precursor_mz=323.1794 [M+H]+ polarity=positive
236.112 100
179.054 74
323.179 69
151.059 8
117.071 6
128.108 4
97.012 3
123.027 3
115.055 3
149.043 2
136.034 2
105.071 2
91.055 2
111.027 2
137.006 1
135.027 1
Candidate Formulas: C17H26N2O2S (+1.9 ppm), C16H28ClFO3 (+3.2 ppm), C22H23FO (-3.6 ppm), C19H27ClO2 (+6.7 ppm), C10H23FN8OS (+6.7 ppm); 29 CHNOPSFCl formulas within 10 ppm
Formula: C17H26N2O2S
Fragments: 236.112 C13H18NOS+, 179.054 C10H11OS+, 151.059 C9H11S+, 128.108 C7H14NO+
Smiles: CC1CCc2c(C(=O)NC(C)CN3CCOCC3)csc2C1
Instrument: Bruker timsTOF Pro 2
Collision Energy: stepped 20/40/60 eV
Ccs: 181.4
